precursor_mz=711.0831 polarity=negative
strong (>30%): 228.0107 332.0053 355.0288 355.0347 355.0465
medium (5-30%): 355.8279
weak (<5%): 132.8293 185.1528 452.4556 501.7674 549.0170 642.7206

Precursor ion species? [2M-H]-. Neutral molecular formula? C15H11F3N2O3S. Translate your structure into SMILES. O=C(NC1(C(=O)O)CC1)c1csc(-c2cccc(C(F)(F)F)c2)n1. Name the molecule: 1-{2-[3-(trifluoromethyl)phenyl]-1,3-thiazole-4-amido}cyclopropane-1-carboxylic acid. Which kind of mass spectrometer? Bruker timsTOF Pro 2. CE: 20/40/60 eV combined. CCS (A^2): 235.6.
